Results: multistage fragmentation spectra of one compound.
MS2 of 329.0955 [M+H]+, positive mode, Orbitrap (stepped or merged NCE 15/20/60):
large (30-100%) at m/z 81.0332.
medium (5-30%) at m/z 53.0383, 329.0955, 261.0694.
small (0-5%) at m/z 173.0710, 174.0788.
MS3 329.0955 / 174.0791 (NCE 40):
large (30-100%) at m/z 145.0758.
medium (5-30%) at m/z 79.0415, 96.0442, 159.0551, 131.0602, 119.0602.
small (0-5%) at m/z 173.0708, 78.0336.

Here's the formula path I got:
C17H17N2O3S+, minus C7H7O2S gives C10H10N2O+
FORMULA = C17H16N2O3S
SMILES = Cc1ccc(S(=O)(=O)N(Cc2ccco2)c2ccccn2)cc1
